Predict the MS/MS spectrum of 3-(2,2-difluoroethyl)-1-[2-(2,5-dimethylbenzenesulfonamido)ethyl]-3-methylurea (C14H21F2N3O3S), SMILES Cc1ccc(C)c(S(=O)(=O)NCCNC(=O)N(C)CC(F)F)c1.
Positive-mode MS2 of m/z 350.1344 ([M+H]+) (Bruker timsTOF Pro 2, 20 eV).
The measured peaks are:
76.0560 (26, C3H7FN+), 96.0622 (999, C3H8F2N+), 105.0700 (174, C8H9+), 122.0418 (28, C4H6F2NO+), 165.0839 (249, C6H11F2N2O+), 169.0321 (248, C8H9O2S+), 255.0800 (314, C11H15N2O3S+), 350.1352 (147, C14H22F2N3O3S+)
Collision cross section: 177.5
